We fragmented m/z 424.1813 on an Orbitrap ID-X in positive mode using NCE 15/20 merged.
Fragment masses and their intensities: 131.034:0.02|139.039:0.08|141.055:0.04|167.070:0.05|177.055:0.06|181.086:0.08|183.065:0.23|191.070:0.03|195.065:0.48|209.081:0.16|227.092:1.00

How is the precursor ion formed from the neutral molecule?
[M+NH4]+
Candidate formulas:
C17H26O11 (-0.1 ppm), C13H31ClN4O4S2 (-0.1 ppm), C16H24F2N4O4S (-2.9 ppm), C16H29F3O4S2 (+3.8 ppm); 76 CHNOPSFCl formulas within 5 ppm
Give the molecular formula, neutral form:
C17H26O11
Key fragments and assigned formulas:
227.092 C11H15O5+; 195.065 C10H11O4+; 183.065 C9H11O4+
Which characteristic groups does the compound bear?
ester; alcohol; methoxy; glycoside
Give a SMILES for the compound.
COC(=O)C1=COC(OC2OC(CO)C(O)C(O)C2O)C2C(C)OC(O)CC12
Assigned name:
Morroniside
